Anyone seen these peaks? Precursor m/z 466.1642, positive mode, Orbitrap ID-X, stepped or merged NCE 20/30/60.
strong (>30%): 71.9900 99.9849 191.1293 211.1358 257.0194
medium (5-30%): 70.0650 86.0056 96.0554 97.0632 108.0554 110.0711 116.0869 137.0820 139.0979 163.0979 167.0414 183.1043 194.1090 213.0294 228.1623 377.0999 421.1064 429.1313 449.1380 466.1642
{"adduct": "[M+H]+", "neutral_mass": "465.1559", "candidate_formulas": "C17H29ClF4N3O3P (-0.4 ppm), C25H19F4N5 (-1.6 ppm), C20H22F3N7OS (+2.3 ppm), C14H31Cl2FN7O3P (-3.8 ppm); 123 CHNOPSFCl formulas within 5 ppm", "formula": "C20H22F3N7OS", "precursor_ion": "C20H23F3N7OS+", "fragments": "449.1380 C20H20F3N6OS+; 228.1623 C10H19FN5+; 211.1358 C10H16FN4+; 194.1090 C10H13FN3+; 191.1293 C10H15N4+; 183.1043 C8H12FN4+; 139.0979 C6H11N4+; 110.0711 C5H8N3+", "smiles": "Cn1ncc(NC(=O)c2nc(-c3c(F)cccc3F)sc2N)c1N1CCC(N)C(F)CC1"}
